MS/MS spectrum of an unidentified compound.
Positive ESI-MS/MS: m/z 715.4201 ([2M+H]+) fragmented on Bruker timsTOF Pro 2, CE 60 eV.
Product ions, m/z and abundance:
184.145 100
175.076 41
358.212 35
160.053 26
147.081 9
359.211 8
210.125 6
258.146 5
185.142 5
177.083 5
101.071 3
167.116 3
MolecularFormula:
C20H27N3O3
Annotated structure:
COc1ccccc1C1CC1C(=O)N1CCC(N2CCCNC2=O)CC1
